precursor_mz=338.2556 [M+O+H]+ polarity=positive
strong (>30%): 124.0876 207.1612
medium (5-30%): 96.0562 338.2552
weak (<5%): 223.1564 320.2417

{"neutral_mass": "321.2529", "candidate_formulas": "C17H31N5O (+1.7 ppm), C15H36N3O2P (-3.4 ppm), C16H36ClN3O (-4.0 ppm); 6 CHNOPSFCl formulas within 10 ppm", "formula": "C17H31N5O", "neutral_losses": "H2O (water) to 320.2417", "smiles": "C1(CN2CC(C)OC(C)C2)CCCN1Cc1nn(CC)nc1C", "instrument": "Bruker timsTOF Pro 2", "collision_energy": "stepped 20/40/60 eV", "ccs": "176.5"}
